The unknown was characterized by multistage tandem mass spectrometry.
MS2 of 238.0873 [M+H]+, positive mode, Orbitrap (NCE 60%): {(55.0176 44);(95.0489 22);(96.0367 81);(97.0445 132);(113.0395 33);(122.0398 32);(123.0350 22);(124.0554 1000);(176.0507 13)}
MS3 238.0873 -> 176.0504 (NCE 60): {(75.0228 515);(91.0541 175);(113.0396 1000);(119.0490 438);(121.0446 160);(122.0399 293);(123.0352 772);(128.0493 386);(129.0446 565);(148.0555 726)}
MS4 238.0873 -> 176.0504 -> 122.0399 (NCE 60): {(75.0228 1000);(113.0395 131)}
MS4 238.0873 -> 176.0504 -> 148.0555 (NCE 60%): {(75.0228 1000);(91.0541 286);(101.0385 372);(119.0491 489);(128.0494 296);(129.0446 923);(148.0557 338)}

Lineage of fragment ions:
C12H13FNO3+ -(C2H6O2)-> C10H7FNO+ -(C3H2O)-> C7H5FN+
C12H13FNO3+ -(C2H6O2)-> C10H7FNO+ -(CO)-> C9H7FN+
formula	C12H12FNO3
smiles	O=C(O)C1CCC(=O)N(c2cccc(F)c2)C1
